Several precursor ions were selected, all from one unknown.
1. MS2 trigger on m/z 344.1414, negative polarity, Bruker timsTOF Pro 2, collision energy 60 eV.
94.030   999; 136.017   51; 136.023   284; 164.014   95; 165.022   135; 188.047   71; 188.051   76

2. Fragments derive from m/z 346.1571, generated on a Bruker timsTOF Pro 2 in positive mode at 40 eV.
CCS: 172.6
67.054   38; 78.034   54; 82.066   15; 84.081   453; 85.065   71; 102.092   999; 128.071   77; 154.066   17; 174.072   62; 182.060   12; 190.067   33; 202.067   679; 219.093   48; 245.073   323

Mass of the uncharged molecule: 345.1487 from 344.1414 as [M-H]-, 345.1498 from 346.1571 as [M+H]+.
Empirical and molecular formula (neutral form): C18H20FN3O3. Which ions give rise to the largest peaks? from the [M+H]+ precursor, 245.073 C13H10FN2O2+, 202.067 C12H9FNO+, 128.071 C6H10NO2+, 102.092 C5H12NO+, 84.081 C5H10N+. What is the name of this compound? (2R)-N-{[3-fluoro-4-(pyridin-3-yloxy)phenyl]methyl}-2-(hydroxymethyl)pyrrolidine-1-carboxamide. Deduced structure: c1(Oc2cccnc2)ccc(CNC(=O)N2CCCC2CO)cc1F.
